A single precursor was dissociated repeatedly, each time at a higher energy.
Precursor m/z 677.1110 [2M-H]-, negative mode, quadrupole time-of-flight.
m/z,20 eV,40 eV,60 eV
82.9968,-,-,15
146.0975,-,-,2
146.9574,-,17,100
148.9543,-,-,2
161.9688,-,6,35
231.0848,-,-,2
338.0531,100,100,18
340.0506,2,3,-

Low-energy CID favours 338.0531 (C15H16NO4S2-), whereas high-energy CID favours 146.9574 (C4H3O2S2-).
Question: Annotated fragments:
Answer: 338.0531 C15H16NO4S2-, 161.9688 C4H4NO2S2-, 146.9574 C4H3O2S2-, 82.9968 C4H3S-
Question: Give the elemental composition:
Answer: C15H17NO4S2
Question: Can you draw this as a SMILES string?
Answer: Cc1cc(C)cc(CC(NS(=O)(=O)c2ccsc2)C(=O)O)c1
Question: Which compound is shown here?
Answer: 3-(3,5-dimethylphenyl)-2-(thiophene-3-sulfonamido)propanoic acid
